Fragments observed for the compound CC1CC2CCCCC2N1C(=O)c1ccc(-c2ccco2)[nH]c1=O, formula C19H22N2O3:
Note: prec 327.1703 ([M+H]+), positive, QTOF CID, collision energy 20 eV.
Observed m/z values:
m=327.1707 h=1.00, m=188.0349 h=0.66, m=140.1444 h=0.17, m=231.0768 h=0.16, m=205.0612 h=0.10, m=187.0501 h=0.02, m=123.1177 h=0.02
Collision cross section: 177.9
